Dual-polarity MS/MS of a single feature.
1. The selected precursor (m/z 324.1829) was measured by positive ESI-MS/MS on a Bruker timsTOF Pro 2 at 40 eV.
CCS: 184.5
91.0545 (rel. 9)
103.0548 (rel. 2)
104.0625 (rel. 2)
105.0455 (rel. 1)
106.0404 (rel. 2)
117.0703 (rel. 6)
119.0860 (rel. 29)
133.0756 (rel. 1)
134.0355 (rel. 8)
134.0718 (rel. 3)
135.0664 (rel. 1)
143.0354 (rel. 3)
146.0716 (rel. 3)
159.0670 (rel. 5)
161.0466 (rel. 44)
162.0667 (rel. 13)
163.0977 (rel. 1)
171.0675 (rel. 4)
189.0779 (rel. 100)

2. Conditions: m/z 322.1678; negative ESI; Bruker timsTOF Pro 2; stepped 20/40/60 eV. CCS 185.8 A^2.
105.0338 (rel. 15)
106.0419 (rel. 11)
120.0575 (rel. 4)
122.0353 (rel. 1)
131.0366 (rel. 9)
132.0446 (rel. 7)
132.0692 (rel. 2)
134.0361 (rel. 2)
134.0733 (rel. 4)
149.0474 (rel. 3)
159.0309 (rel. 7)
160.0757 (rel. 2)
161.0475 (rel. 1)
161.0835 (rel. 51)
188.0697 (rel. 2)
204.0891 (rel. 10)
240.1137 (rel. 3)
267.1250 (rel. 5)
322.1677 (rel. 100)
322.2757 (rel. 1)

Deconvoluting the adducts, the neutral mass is 323.1756 from 324.1829 as [M+H]+, 323.1751 from 322.1678 as [M-H]-.
Formula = C18H21N5O
Fragments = from the [M-H]- precursor, 204.0891 C9H10N5O-, 161.0835 C8H9N4-, 159.0309 C7H3N4O-, 131.0366 C6H3N4-, 106.0419 C5H4N3-
Smiles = CCn1cc(-c2n[nH]cc2C(=O)NCCc2cccc(C)c2)cn1
